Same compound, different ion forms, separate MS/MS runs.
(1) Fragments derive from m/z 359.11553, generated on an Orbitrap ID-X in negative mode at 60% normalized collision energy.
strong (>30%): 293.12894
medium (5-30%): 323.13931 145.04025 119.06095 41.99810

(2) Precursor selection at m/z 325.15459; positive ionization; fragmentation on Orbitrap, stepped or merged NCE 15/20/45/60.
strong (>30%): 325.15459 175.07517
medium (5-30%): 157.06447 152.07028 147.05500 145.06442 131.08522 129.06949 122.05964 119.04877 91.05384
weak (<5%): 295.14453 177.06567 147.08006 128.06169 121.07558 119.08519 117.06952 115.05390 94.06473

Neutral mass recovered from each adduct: 324.1461 from 359.11553 as [M+Cl]-, 324.1473 from 325.15459 as [M+H]+.
formula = C19H20N2O3
fragments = from the [M+H]+ precursor, 175.07517 C11H11O2+; 145.06442 C10H9O+; 122.05964 C7H8NO+; 119.04877 C8H7O+; 91.05384 C7H7+
smiles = O=C(Nc1cnc2c(c1)COCC2)c1cccc(C2CCOC2)c1
